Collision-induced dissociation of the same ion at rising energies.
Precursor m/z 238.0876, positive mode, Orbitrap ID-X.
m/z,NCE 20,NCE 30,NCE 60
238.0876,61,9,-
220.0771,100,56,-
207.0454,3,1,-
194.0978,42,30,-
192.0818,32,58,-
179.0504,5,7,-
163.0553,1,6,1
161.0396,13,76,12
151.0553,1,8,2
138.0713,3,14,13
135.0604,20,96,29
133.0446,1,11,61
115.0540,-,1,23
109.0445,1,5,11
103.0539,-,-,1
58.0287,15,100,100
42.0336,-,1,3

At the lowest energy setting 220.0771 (C12H11FNO2+) is the base peak; at the highest, 58.0287 (C2H4NO+) is.
Which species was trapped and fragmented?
[M+H]+
Annotate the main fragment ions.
220.0771 C12H11FNO2+; 194.0978 C11H13FNO+; 192.0818 C11H11FNO+; 161.0396 C10H6FO+; 138.0713 C8H9FN+; 135.0604 C9H8F+; 133.0446 C9H6F+; 115.0540 C9H7+
Formula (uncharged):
C12H12FNO3
Enter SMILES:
C(=O)(O)C1CC(=O)N(C)C1c1ccc(F)cc1
